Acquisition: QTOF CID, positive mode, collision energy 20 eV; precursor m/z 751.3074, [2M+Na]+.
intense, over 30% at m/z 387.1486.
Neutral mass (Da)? 364.1587. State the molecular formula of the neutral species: C22H21FN2O2.
